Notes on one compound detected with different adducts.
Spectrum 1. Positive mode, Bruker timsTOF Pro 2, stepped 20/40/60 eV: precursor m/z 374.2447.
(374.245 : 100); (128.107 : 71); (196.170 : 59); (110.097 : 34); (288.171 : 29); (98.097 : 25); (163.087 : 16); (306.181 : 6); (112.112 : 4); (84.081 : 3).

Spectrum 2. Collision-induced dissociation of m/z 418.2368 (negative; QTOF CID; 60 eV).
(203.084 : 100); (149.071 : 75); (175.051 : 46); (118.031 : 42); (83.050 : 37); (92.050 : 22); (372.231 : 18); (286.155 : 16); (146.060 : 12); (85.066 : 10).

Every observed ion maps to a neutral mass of 373.2374 from 374.2447 as [M+H]+, 373.2386 from 418.2368 as [M+HCOO]-.
- Neutral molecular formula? C21H31N3O3
- Product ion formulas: from the [M+HCOO]- precursor, 203.084 C11H11N2O2-; 175.051 C9H7N2O2-; 118.031 C7H4NO-; 92.050 C6H6N-; 83.050 C5H7O-
- Structure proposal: CNC(=O)c1cccc(NC(=O)C(C)N2CCC(OC3CCCC3)CC2)c1
- Annotated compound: 3-{2-[4-(cyclopentyloxy)piperidin-1-yl]propanamido}-N-methylbenzamide
